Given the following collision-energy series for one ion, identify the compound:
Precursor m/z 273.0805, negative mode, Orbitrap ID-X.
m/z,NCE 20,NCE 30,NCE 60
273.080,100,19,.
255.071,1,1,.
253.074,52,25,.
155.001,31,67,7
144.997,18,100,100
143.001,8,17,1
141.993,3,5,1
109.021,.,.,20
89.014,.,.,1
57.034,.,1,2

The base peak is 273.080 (C12H15ClFN2O2-) when the collision energy is low and 144.997 (C5H3ClFN2-) when it is high.
Note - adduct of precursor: [M-H]-
Give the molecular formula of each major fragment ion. 253.074 C12H14ClN2O2-; 144.997 C5H3ClFN2-; 109.021 C5H2FN2-
Formula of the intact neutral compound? C12H16ClFN2O2
Any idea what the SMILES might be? OC1(CCNc2c(F)cncc2Cl)CCOCC1
